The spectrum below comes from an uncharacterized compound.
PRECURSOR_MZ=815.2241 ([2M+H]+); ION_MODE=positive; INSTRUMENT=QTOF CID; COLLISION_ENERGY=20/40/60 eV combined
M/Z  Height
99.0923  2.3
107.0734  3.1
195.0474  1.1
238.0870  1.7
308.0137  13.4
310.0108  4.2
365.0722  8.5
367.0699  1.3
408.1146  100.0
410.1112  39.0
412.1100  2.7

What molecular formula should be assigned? C19H22ClN3O3S. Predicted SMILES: CN1CCN(C(=O)c2cc(S(=O)(=O)N(C)c3ccccc3)ccc2Cl)CC1.
